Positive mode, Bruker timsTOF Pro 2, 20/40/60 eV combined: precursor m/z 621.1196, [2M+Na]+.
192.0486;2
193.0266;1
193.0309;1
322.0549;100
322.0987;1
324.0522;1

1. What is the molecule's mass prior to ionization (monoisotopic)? 299.0650
2. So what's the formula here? C13H17NO3S2
3. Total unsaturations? 6
4. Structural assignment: CCc1cc(C(=O)NC2(C(=O)O)CCSC2)sc1C
